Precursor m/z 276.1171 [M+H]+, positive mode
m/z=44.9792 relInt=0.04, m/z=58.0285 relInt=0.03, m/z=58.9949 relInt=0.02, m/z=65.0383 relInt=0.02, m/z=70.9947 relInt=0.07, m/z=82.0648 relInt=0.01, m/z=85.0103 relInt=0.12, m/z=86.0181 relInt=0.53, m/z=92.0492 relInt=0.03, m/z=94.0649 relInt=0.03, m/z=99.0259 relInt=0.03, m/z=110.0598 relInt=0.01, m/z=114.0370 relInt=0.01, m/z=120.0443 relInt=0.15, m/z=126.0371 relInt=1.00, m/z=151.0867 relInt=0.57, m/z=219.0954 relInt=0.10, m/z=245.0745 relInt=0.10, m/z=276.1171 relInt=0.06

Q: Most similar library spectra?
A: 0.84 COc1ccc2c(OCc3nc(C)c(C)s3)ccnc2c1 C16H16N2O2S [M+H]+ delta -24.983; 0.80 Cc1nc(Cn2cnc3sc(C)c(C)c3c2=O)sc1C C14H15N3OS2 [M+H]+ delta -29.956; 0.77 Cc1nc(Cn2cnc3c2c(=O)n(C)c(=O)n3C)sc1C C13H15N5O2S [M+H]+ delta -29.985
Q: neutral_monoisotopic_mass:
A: 275.1092
Q: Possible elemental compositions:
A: C10H20ClF2NO3 (-0.6 ppm), C14H17N3OS (+2.1 ppm), C19H14FN (-4.4 ppm); 13 CHNOPSFCl formulas within 5 ppm
Q: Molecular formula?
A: C14H17N3OS
Q: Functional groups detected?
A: amide; aniline nitrogen; benzene ring; thiazole
Q: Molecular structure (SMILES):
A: c1(C)nc(CNc2ccc(C(=O)NC)cc2)sc1C
Q: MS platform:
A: Orbitrap ID-X
Q: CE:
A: stepped or merged NCE 15/20/60
